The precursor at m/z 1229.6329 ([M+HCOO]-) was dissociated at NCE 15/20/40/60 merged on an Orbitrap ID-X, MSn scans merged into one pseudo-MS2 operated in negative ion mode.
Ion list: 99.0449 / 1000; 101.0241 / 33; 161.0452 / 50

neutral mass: 1184.6342
formula: C60H96O23
fragments: 161.0452 C6H9O5-, 101.0241 C4H5O3-, 99.0449 C5H7O2-
np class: Terpenoids; Steroids
smiles: CC=C(C)C(=O)OC1CC2C(CC=C3CC(OC4CC(OC)C(OC5CC(OC)C(OC6OC(C)C(OC7CC(OC)C(OC8OC(CO)C(O)C(O)C8O)C(C)O7)C(OC)C6O)C(C)O5)C(C)O4)CCC32C)C2(O)CCC(C(C)=O)C12C
name: Hoodigoside G
